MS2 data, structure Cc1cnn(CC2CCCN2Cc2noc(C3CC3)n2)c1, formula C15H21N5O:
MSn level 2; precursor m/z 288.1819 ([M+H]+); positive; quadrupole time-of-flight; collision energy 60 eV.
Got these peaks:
67.0541 2 C5H7+
68.0493 8 C4H6N+
69.0332 3
69.0699 5 C5H9+
77.0381 6 C6H5+
79.0543 5 C6H7+
80.0495 12 C5H6N+
81.0573 13 C5H7N+
82.0650 5 C5H8N+
84.0804 9 C5H10N+
94.0650 13 C6H8N+
95.0605 3 C5H7N2+
96.0807 100 C6H10N+
